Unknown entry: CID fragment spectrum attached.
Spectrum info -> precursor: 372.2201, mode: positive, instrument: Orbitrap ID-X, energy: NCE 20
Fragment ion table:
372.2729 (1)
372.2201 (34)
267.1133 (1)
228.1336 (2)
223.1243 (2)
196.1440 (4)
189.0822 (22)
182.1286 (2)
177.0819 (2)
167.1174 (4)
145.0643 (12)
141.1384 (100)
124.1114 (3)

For [M+H]+ the neutral molecule weighs 372.2201 - 1.0073 = 371.2128.
5 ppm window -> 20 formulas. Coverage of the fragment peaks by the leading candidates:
C17H27F2N5O2 -1.2 ppm, 84%
C20H26FN5O +1.8 ppm, 98%
C18H31FN3O2P -2.6 ppm, 84%
Assigned: C20H26FN5O; ppm error +1.8; rings + double bonds 10.
Peak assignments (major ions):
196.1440 C10H18N3O+, loss of C10H9FN2
189.0822 C11H10FN2+, loss of C9H17N3O
167.1174 C9H15N2O+, loss of C11H12FN3
141.1384 C8H17N2+, loss of C12H10FN3O
Substructure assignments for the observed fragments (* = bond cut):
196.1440 *CNC(=O)NC1CCN2CCCCC12
189.0822 *Cc1cn(-c2ccc(F)cc2)nc1C
167.1174 *C(=O)NC1CCN2CCCCC12
141.1384 *NC1CCN2CCCCC12
Match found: C20H26FN5O / Cc1nn(-c2ccc(F)cc2)cc1CNC(=O)NC1CCN2CCCCC12
